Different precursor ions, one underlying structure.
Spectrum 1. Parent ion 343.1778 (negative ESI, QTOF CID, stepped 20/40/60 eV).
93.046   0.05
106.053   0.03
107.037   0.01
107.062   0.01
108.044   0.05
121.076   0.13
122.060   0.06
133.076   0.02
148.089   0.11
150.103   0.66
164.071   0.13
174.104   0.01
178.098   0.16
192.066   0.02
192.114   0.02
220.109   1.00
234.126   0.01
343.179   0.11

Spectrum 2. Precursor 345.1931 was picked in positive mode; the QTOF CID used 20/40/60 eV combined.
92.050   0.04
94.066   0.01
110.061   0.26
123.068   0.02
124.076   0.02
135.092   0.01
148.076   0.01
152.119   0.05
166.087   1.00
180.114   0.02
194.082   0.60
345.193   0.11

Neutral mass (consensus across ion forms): 344.1851 from 343.1778 as [M-H]-; 344.1858 from 345.1931 as [M+H]+
FORMULA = C18H24N4O3
FRAGMENTS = from the [M-H]- precursor, 220.109 C11H14N3O2-, 178.098 C9H12N3O-, 164.071 C9H10NO2-, 150.103 C8H12N3-, 121.076 C7H9N2-
SMILES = Cc1ccn(CC(C)(O)C(=O)N2CCC(c3ncc[nH]3)CC2)c(=O)c1
